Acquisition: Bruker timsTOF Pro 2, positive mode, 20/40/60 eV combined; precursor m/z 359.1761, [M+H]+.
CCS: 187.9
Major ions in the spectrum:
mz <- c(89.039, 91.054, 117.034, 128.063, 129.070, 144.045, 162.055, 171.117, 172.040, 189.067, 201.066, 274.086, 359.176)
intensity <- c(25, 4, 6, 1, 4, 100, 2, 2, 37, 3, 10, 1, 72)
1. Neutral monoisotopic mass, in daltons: 358.1681
2. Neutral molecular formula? C23H22N2O2
3. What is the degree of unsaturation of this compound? 14
4. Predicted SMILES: O=C(c1cc2ccccc2c(=O)[nH]1)N1CC(c2ccccc2)C2CCCC21
